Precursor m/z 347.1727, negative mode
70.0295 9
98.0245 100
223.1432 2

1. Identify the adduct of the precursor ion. [M-H]-
2. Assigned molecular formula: C17H24N4O4
3. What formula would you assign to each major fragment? 98.0245 C4H4NO2-; 70.0295 C3H4NO-
4. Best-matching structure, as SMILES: CC1CCC(N2CC(C(=O)Nc3ccn(CC(=O)O)n3)CC2=O)CC1
5. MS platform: Bruker timsTOF Pro 2
6. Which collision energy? 60 eV
7. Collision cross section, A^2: 181.4
